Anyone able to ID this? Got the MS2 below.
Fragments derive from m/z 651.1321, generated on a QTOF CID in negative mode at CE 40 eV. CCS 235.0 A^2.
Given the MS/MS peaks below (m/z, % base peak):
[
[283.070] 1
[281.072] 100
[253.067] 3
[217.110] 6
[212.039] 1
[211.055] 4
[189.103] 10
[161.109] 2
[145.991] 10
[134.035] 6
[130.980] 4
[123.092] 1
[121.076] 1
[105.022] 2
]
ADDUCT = [2M-H]-
FORMULA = C12H14N4O5S
SMILES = O=C(O)c1cn(C2CCCN(S(=O)(=O)c3ccco3)C2)nn1
NAME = 1-[1-(furan-2-sulfonyl)piperidin-3-yl]-1H-1,2,3-triazole-4-carboxylic acid
